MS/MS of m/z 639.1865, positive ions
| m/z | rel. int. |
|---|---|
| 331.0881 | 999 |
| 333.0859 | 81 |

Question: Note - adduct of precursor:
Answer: [2M+Na]+
Question: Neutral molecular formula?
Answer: C18H16N2OS
Question: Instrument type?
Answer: Bruker timsTOF Pro 2
Question: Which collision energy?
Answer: stepped 20/40/60 eV
Question: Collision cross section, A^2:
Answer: 232.8
